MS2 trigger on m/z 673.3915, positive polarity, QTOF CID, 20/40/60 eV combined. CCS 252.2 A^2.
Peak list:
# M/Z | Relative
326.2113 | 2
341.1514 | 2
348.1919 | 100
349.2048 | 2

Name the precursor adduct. [2M+Na]+
Elemental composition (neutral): C17H23N7
